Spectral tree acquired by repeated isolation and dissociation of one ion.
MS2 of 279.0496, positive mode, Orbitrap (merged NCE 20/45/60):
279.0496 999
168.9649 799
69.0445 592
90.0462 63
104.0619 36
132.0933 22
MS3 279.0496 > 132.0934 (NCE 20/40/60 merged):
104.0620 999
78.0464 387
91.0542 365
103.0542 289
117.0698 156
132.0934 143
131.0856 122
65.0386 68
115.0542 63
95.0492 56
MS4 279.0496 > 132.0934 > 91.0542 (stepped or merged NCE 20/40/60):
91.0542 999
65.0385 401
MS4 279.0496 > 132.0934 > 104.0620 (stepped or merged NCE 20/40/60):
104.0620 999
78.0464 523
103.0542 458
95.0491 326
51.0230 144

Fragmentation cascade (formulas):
C13H16BrN2+ -(C3H4BrN2)-> C10H12+ -(C3H5)-> C7H7+
C13H16BrN2+ -(C3H4BrN2)-> C10H12+ -(C2H4)-> C8H8+
{"adduct": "[M+H]+", "formula": "C13H15BrN2", "name": "Heme Oxygenase-1-IN-1", "smiles": "Brc1ccc(CCCCn2ccnc2)cc1"}
